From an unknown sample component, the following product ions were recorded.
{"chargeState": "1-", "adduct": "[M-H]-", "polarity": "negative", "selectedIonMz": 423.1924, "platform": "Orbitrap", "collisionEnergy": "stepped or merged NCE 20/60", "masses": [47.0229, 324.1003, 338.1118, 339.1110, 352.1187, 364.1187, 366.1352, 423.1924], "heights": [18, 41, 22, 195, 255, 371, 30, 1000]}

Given [M-H]-, one obtains M = 423.1924 + 1.0073 = 424.1997 Da.
Candidate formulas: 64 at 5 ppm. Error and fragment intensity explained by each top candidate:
C17H28N8O3S -2.0 ppm, 92%
C25H32N2S2 -2.4 ppm, 92%
C21H29FN2O6 -3.0 ppm, 96%
C25H24N6O -3.5 ppm, 96%
Parsimony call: C25H24N6O (-3.5 ppm, RDBE 17) beats C21H29FN2O6, which covers the fragments equally but needs more heteroatom kinds.
Product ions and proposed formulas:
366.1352 C22H16N5O-, loss of C3H7N
364.1187 C22H14N5O-, loss of C3H9N
352.1187 C21H14N5O-, loss of C4H9N
339.1110 C20H13N5O-, loss of C5H10N
324.1003 C20H12N4O-, loss of C5H11N2
Identification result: meta-Hoechst (C25H24N6O) with SMILES CN1CCN(c2ccc3nc(-c4ccc5nc(-c6cccc(O)c6)[nH]c5c4)[nH]c3c2)CC1.
